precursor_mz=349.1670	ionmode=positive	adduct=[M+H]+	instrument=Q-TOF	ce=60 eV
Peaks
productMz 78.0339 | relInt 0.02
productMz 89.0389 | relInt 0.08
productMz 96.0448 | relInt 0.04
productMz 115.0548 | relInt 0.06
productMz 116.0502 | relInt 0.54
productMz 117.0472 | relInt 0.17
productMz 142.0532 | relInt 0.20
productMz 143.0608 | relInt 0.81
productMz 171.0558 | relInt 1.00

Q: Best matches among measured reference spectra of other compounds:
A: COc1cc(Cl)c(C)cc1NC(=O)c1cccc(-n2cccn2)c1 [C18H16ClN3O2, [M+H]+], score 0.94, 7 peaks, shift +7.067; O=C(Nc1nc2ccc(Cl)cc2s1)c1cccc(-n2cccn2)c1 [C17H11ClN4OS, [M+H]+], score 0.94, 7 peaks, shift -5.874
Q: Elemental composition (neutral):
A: C20H20N4O2
Q: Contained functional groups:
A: amide; benzene ring; pyridine; piperidine; pyrazole
Q: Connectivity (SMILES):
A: O=C(c1ccc(-n2cccn2)cc1)N1CCC(Oc2ccccn2)CC1
